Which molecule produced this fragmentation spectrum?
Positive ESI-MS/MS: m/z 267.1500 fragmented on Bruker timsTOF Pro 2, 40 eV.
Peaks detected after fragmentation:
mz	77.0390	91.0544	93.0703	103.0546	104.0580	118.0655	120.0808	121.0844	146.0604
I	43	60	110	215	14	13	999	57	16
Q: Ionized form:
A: [M+H]+
Q: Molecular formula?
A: C17H18N2O
Q: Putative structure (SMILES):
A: C(N)(Cc1ccccc1)C(=O)N1Cc2ccccc2C1
